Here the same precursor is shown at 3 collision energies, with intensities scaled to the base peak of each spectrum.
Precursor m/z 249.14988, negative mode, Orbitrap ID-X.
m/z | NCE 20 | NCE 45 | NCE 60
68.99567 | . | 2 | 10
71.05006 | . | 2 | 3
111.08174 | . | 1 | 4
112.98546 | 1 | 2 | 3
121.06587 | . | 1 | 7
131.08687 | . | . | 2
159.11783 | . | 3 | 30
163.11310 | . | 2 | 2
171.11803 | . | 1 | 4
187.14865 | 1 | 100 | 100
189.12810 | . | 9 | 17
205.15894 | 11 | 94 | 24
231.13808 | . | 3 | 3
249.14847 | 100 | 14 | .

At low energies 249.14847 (C15H21O3-) dominates the spectrum; 187.14865 (C14H19-) does so at high energies.
- Note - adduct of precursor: [M-H]-
- Propose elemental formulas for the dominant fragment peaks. 205.15894 C14H21O-, 189.12810 C13H17O-, 187.14865 C14H19-, 159.11783 C12H15-
- What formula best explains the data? C15H22O3
- Which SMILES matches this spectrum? CC1CCC2C(C(=O)O)=CC3(O)CC(C)(C)CC123
